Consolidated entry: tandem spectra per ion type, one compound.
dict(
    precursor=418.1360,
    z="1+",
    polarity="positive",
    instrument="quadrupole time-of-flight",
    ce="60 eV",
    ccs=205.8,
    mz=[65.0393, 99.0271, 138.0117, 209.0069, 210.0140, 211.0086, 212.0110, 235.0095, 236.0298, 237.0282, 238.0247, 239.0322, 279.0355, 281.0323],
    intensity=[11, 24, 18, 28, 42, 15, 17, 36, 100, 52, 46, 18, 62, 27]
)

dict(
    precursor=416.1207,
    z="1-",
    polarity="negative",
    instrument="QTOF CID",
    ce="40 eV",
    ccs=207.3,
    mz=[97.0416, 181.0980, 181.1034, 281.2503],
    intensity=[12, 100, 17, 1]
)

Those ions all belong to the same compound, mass 417.1287 from 418.1360 as [M+H]+, 417.1280 from 416.1207 as [M-H]-.
Give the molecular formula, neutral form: C21H24ClN3O2S
Which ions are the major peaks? from the [M-H]- precursor, 181.0980 C9H13N2O2-, 97.0416 C4H5N2O-
Enter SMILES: C#CCN(CC1CCCO1)C(=O)NC(C)c1sc(-c2ccc(Cl)cc2)nc1C
